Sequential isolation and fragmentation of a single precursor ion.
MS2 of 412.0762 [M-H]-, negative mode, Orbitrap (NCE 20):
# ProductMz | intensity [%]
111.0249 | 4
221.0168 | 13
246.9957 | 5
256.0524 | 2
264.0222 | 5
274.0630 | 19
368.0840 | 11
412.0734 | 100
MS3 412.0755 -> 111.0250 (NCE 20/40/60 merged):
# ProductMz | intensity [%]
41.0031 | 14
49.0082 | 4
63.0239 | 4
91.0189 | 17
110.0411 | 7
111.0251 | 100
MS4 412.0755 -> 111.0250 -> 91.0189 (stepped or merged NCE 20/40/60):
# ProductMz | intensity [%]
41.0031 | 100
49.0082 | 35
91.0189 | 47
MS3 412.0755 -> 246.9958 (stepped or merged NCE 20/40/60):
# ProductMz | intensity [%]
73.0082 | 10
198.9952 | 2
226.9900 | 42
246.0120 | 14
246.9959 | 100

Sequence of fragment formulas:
C22H16ClFNO4- -(C16H12ClNO3)-> C6H4FO- -(FH)-> C6H3O-
Question: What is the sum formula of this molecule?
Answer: C22H17ClFNO4
Question: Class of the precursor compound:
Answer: Benzenoids > Benzene and substituted derivatives > Benzoic acids and derivatives
Question: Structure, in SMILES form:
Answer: CC(NC(=O)c1cc(Cl)ccc1Oc1ccc(F)cc1)c1ccc(C(=O)O)cc1
